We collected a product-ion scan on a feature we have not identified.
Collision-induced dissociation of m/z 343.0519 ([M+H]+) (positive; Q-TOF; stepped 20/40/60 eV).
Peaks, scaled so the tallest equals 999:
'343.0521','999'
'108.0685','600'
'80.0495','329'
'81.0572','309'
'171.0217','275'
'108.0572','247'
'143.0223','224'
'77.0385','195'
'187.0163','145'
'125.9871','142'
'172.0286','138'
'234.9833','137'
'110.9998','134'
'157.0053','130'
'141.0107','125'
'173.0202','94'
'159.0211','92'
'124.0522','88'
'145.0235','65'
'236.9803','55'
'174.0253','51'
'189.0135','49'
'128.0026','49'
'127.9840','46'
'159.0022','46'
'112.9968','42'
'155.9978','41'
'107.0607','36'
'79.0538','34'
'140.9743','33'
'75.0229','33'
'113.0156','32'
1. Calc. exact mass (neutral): 342.0441
2. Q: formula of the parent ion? C14H16ClN2O4S+
3. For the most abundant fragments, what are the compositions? 234.9833 C8H8ClO4S+, 172.0286 C8H9ClO2+, 171.0217 C6H7N2O2S+, 157.0053 C7H6ClO2+, 110.9998 C6H4Cl+, 108.0685 C6H8N2+, 80.0495 C5H6N+, 77.0385 C6H5+
4. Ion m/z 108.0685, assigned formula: C6H8N2+
5. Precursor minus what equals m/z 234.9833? C6H8N2
6. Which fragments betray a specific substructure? 77.0385 = phenyl
7. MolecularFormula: C14H15ClN2O4S
8. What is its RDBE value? 8
9. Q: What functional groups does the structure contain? methoxy, aniline nitrogen, sulfonamide, benzene ring, pyridine, aryl chloride
10. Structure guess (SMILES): Clc1cc(OC)c(S(=O)(=O)Nc2cccc(C)n2)cc1OC
11. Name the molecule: 4-chloro-2,5-dimethoxy-N-(6-methylpyridin-2-yl)benzene-1-sulfonamide
